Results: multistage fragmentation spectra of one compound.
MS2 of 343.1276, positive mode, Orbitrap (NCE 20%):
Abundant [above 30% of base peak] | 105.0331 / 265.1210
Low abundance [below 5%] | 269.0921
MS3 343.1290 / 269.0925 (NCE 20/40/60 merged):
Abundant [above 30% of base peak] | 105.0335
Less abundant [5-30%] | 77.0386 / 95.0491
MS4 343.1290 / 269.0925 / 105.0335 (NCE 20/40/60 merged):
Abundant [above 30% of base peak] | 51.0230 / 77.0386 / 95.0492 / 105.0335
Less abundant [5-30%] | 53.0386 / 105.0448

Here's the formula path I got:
C18H19N2O5+, minus C3H6O2 gives C15H13N2O3+, minus C8H8N2O2 gives C7H5O+
Precursor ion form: [M+H]+. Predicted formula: C18H18N2O5. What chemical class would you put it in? Amino acids, peptides, and analogues. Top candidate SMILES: CCOC(=O)C(Cc1ccc([N+](=O)[O-])cc1)NC(=O)c1ccccc1.
